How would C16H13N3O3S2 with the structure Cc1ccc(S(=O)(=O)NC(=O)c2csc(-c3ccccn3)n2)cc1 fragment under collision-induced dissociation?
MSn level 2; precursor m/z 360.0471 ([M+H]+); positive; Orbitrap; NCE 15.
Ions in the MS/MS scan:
msms = [(155.0162,107,"C7H7O2S+"),(188.0279,666,"C9H6N3S+"),(189.0123,24,"C9H5N2OS+"),(207.0226,999),(360.0471,95,"C16H14N3O3S2+")]
